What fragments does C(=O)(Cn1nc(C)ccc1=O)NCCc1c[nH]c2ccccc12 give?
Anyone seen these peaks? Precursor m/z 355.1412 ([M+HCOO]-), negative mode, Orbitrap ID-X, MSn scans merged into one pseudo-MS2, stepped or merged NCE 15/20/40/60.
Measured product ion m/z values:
strong (>30%): 41.9983 95.0375 123.0563 309.1356
medium (5-30%): 44.9977 96.0454 185.0719
weak (<5%): 109.0165 159.0925
